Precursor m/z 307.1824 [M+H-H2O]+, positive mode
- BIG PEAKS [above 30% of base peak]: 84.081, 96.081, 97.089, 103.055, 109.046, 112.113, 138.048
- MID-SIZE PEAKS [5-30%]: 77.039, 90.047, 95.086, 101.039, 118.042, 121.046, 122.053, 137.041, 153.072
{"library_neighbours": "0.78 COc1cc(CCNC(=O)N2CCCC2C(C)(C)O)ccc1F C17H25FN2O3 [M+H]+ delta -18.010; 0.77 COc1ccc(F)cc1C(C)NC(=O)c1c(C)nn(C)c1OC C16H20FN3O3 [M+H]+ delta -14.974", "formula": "C17H25FN2O3", "fragments": "138.048 C8H7FO+, 112.113 C7H14N+, 109.046 C7H6F+, 97.089 C6H11N+, 96.081 C6H10N+", "groups": "alcohol, methoxy, urea, benzene ring, pyrrolidine, aryl fluoride", "smiles": "COc1cc(C(C)NC(=O)N2CCCC2C(C)(C)O)ccc1F", "instrument": "Bruker timsTOF Pro 2", "collision_energy": "60 eV", "ccs": "173.3"}
